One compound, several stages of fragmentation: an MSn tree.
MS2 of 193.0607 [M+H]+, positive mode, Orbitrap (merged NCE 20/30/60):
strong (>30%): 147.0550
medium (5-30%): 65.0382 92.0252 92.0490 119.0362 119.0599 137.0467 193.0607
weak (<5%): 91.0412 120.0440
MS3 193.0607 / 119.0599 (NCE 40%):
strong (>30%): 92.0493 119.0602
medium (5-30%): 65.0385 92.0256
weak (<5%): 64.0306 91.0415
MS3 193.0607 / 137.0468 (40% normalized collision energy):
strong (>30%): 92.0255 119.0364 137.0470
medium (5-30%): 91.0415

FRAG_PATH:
C9H9N2O3+, minus C2H2O3 gives C7H7N2+
Q: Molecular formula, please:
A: C9H8N2O3
Q: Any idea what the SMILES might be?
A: O=C(O)Cn1[nH]c2ccccc2c1=O
